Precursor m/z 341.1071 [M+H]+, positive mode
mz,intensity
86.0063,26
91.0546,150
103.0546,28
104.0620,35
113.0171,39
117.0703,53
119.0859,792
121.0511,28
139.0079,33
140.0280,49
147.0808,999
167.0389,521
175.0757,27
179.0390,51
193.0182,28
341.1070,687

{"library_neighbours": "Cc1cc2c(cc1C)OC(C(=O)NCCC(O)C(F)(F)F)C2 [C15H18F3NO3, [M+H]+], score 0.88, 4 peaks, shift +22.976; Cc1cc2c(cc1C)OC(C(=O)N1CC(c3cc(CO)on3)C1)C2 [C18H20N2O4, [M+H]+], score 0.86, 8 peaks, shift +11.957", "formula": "C17H16N4O2S", "fragments": "167.0389 C6H7N4S+, 147.0808 C10H11O+, 119.0859 C9H11+", "diagnostic_ions": "91.0546 = benzyl/tropylium", "smiles": "Cc1cc2c(cc1C)C(C(=O)Nc1nc3n(c1C#N)CCS3)CO2", "name": "N-{5-cyano-2H,3H-imidazo[2,1-b][1,3]thiazol-6-yl}-5,6-dimethyl-2,3-dihydro-1-benzofuran-3-carboxamide", "instrument": "Bruker timsTOF Pro 2", "collision_energy": "stepped 20/40/60 eV", "ccs": "183.1"}
